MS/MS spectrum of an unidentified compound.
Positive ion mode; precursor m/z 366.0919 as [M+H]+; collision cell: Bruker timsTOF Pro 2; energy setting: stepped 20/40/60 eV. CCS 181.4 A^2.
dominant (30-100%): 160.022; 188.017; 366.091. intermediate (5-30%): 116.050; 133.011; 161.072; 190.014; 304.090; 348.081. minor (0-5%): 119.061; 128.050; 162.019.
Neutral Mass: 365.0834
Precursor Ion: C19H16N3O3S+
Fragments: 348.081 C19H14N3O2S+, 304.090 C18H14N3S+, 188.017 C10H6NOS+, 161.072 C9H9N2O+, 160.022 C9H6NS+, 119.061 C7H7N2+, 116.050 C8H6N+
Neutral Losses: H2O (water) to 348.081
Formula: C19H15N3O3S
Rdbe: 14
Groups: amide, carbamate, benzene ring, thiazole
Smiles: c1(-c2ccccc2)nc(C(=O)Nc2ccccc2N2CCOC2=O)cs1
